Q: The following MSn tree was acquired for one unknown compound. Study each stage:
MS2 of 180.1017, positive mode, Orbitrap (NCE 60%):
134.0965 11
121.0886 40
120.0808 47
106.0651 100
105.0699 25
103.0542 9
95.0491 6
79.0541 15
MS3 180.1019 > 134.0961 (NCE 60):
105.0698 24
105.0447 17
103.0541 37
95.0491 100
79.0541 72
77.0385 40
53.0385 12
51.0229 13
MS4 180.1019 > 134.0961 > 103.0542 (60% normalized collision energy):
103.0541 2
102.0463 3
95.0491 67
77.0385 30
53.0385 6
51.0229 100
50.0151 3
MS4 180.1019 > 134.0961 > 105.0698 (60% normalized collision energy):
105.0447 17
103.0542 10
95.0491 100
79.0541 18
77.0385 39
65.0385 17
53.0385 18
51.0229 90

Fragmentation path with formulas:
C10H14NO2+ -(CH2O2)-> C9H12N+ -(CH5N)-> C8H7+
C10H14NO2+ -(CH2O2)-> C9H12N+ -(CH3N)-> C8H9+
Q: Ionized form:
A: [M+H]+
Q: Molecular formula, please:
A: C10H13NO2
Q: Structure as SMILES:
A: Cc1cccc(C)c1NCC(=O)O
